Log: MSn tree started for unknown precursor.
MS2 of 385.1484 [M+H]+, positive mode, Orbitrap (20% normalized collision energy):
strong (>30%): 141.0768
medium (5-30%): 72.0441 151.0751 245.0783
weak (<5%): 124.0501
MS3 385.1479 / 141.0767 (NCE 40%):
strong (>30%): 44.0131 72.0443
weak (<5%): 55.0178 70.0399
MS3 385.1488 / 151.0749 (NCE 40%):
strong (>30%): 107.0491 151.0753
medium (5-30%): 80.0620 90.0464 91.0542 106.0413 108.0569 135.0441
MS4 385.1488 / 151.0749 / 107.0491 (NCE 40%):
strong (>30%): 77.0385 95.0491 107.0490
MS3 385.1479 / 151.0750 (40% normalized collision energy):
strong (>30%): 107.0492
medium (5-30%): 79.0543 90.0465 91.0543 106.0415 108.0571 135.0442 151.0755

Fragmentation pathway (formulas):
C17H20F3N4O3+, minus C12H11F3O2 gives C5H9N4O+
Q: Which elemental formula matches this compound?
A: C17H19F3N4O3
Q: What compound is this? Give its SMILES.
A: C(F)(F)(F)Oc1cccc(C2(NC(=O)CCn3ccnn3)CCOCC2)c1
